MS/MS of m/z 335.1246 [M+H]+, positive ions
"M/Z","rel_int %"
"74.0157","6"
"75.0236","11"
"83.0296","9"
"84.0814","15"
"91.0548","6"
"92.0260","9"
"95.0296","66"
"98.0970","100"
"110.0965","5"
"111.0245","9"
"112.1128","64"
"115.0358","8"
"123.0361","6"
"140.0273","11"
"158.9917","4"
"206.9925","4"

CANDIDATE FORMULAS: C14H20F2N2O3S (+3.2 ppm), C13H22N2O6S (-7.6 ppm), C14H23ClF4S (+8.4 ppm); 77 CHNOPSFCl formulas within 10 ppm
FORMULA: C14H20F2N2O3S
SMILES: O=S(=O)(NCCN1CCCCC1)c1ccccc1OC(F)F
NAME: 2-(difluoromethoxy)-N-[2-(piperidin-1-yl)ethyl]benzene-1-sulfonamide
INSTRUMENT: Bruker timsTOF Pro 2
COLLISION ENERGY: 60 eV
CCS: 167.7
